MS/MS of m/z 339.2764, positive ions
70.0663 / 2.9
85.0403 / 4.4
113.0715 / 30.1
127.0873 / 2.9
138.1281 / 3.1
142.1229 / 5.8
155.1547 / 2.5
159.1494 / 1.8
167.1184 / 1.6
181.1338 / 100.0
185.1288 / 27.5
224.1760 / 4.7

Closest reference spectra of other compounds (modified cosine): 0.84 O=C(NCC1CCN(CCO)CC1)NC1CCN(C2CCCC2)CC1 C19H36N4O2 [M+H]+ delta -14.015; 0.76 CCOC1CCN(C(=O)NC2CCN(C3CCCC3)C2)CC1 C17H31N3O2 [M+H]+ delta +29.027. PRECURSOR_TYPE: [M+H]+. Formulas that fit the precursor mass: C15H35FN4O3 (-0.6 ppm), C18H34N4O2 (+2.8 ppm), C13H35ClN8 (+5.3 ppm), C13H32F2N8 (-7.9 ppm); 7 CHNOPSFCl formulas within 10 ppm. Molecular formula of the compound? C18H34N4O2. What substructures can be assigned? tertiary amine, urea, morpholine, pyrrolidine. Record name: 3-(1-cyclopentylpyrrolidin-3-yl)-1-[2-(2,6-dimethylmorpholin-4-yl)ethyl]urea. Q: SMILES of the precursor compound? CC1CN(CCNC(=O)NC2CCN(C3CCCC3)C2)CC(C)O1. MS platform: Bruker timsTOF Pro 2. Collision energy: 40 eV. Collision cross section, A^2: 188.0.
